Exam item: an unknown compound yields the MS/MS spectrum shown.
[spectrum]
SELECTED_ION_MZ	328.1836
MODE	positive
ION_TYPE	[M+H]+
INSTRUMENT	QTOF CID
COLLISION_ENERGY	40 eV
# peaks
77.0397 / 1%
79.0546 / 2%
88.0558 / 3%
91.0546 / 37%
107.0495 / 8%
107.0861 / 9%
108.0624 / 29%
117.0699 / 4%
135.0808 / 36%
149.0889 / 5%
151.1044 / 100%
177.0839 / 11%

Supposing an [M+H]+ ion, M works out to 328.1836 - 1.0073 = 327.1763 Da.
Even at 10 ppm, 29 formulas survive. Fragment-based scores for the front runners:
C16H23F2N3O2 +1.5 ppm, 100%
C16H26FN3OS -5.3 ppm, 100%
C12H19F2N9 +9.7 ppm, 100%
C16H23F2N3O2 and C12H19F2N9 tie on the fragments. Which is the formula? C16H23F2N3O2 (+1.5 ppm, RDBE 6).
Given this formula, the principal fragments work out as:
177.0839 C7H11F2N2O+, loss of C9H13NO
151.1044 C6H13F2N2+, loss of C10H11NO2
135.0808 C9H11O+, loss of C7H13F2N3O
108.0624 C4H8F2N+, loss of C12H16N2O2
91.0546 C7H7+, loss of C9H17F2N3O2; benzyl/tropylium
The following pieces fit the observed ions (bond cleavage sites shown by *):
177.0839 *C(=O)N1CCN(CC(F)F)CC1
151.1044 *N1CCN(CC(F)F)CC1
135.0808 *Cc1ccccc1OCC
91.0546 *Cc1ccccc1*
Compound: 4-(2,2-difluoroethyl)-N-[(2-ethoxyphenyl)methyl]piperazine-1-carboxamide. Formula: C16H23F2N3O2. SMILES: CCOc1ccccc1CNC(=O)N1CCN(CC(F)F)CC1.
